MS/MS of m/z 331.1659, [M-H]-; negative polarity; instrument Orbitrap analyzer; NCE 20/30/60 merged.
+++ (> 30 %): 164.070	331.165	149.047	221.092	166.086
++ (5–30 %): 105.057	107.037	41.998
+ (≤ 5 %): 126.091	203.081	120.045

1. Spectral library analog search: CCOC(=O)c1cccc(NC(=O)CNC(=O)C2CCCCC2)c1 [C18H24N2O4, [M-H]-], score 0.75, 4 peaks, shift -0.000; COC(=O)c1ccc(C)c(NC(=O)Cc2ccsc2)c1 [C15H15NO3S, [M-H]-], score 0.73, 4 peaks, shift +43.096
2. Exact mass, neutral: 332.1736
3. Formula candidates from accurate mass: C15H28ClF3O2 (+0.6 ppm), C18H24N2O4 (-1.3 ppm), C10H26ClFN6O3 (-2.2 ppm), C9H23F3N8S (+4.0 ppm); 20 CHNOPSFCl formulas within 5 ppm
4. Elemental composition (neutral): C18H24N2O4
5. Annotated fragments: 221.092 C11H13N2O3-; 166.086 C9H12NO2-; 164.070 C9H10NO2-; 149.047 C8H7NO2-; 126.091 C7H12NO-; 107.037 C6H5NO-; 105.057 C7H7N-; 41.998 CNO-
6. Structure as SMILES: COC(=O)c1ccc(NC(=O)CNC(=O)C2CCCCC2)c(C)c1
7. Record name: Methyl 4-(2-(cyclohexanecarboxamido)acetamido)-3-methylbenzoate
